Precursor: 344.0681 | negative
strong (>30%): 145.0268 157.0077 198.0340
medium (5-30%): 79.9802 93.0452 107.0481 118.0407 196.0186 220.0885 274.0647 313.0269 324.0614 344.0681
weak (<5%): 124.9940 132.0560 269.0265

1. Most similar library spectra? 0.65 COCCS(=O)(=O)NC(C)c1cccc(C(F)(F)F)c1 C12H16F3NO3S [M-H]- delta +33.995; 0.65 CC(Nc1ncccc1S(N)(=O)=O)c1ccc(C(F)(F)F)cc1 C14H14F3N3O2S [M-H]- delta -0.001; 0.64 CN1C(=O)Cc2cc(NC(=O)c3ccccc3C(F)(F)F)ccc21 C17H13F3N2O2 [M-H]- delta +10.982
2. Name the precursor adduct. [M-H]-
3. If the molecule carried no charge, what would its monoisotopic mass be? 345.0759
4. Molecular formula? C14H14F3N3O2S
5. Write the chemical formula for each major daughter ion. 198.0340 C7H8N3O2S-, 157.0077 C5H5N2O2S-, 145.0268 C7H4F3-, 93.0452 C5H5N2-, 79.9802 H2NO2S-
6. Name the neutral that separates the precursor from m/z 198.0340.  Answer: C7H5F3
7. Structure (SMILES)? CC(Nc1ncccc1S(N)(=O)=O)c1ccccc1C(F)(F)F
8. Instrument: Bruker timsTOF Pro 2
9. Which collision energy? 40 eV
10. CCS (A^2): 170.7
